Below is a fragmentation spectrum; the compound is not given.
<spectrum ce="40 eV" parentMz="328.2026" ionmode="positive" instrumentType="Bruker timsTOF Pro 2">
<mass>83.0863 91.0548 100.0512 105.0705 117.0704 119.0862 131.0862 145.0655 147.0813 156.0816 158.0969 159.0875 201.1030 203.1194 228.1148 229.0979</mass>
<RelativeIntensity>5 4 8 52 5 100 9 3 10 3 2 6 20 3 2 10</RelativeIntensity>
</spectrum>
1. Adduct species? [M+H]+
2. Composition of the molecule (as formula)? C19H25N3O2
3. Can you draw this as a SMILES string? Cc1cccc(CCc2nc(CC(=O)NC3CCCCC3)no2)c1
